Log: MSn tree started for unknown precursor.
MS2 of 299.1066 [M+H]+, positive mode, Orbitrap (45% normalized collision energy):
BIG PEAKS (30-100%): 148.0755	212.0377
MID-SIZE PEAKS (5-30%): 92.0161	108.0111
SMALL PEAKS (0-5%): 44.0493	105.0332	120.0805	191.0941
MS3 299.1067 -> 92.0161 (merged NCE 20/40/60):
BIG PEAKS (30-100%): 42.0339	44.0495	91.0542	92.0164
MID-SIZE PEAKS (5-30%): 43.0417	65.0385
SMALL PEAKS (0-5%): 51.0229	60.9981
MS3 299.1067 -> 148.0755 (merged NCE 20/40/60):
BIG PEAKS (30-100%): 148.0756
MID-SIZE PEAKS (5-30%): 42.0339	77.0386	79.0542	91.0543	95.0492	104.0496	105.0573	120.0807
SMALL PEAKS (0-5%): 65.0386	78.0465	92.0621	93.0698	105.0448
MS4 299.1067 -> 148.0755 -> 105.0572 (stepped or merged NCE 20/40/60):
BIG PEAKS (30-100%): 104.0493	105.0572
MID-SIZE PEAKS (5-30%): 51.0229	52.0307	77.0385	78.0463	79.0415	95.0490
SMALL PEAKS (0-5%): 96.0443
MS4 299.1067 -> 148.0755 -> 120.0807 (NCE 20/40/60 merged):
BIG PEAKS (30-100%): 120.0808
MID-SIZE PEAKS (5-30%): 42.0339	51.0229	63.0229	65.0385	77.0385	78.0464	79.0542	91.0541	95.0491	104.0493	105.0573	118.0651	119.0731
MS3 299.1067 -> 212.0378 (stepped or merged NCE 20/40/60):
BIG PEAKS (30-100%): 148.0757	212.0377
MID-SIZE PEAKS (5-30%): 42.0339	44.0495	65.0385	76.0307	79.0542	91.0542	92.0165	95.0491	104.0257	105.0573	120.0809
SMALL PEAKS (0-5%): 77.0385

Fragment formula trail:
C13H19N2O4S+ -(C11H13NO3)-> C2H6NOS+
C13H19N2O4S+ -(C4H9NO3S)-> C9H10NO+ -(C2H3O)-> C7H7N+
C13H19N2O4S+ -(C4H9NO3S)-> C9H10NO+ -(CO)-> C8H10N+
C13H19N2O4S+ -(C4H9NO)-> C9H10NO3S+
Formula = C13H18N2O4S
Smiles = CN(C)S(=O)(=O)c1ccc(C(=O)N2CC(CO)C2)cc1
